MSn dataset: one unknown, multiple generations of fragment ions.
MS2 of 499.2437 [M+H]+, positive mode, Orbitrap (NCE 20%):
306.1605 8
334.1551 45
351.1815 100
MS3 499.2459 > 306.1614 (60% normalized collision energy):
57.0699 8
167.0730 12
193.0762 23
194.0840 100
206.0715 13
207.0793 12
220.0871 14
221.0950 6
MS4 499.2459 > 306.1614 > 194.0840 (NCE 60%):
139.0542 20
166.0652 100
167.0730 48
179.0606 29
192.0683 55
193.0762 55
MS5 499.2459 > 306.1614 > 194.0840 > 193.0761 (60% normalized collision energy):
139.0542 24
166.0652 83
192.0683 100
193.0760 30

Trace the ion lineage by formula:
C28H31N6O3+ -(C9H11N3O2)-> C19H20N3O+ -(C6H10NO)-> C13H10N2+ -(H)-> C13H9N2+
FORMULA	C28H30N6O3
SMILES	c1ccc(C2=NC(NC(=O)Nc3cccc(NC)c3)C(=O)N(CC(=O)C(C)(C)C)c3ccccc32)nc1
NAME	Sograzepide
